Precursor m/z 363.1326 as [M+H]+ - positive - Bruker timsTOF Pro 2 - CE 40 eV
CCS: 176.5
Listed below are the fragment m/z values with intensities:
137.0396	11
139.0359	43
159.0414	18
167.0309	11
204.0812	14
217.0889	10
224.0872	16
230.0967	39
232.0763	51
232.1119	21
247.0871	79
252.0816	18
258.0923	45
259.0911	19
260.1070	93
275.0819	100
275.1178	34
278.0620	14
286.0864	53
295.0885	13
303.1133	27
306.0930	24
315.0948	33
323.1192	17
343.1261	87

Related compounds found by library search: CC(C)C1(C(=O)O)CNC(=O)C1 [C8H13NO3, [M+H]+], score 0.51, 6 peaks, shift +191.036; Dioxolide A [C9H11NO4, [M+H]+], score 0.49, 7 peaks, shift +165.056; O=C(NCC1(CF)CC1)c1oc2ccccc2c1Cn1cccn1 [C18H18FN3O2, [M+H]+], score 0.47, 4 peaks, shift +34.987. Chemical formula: C19H17F3N2O2. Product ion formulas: 343.1261 C19H17F2N2O2+, 260.1070 C18H14NO+, 247.0871 C16H11N2O+, 230.0967 C17H12N+, 139.0359 C8H5F2+. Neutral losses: FH (hydrogen fluoride) to 343.1261. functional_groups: amide; benzene ring; trifluoromethyl. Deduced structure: NC(=O)c1cccc2c1CCCN2C(=O)Cc1ccccc1C(F)(F)F.
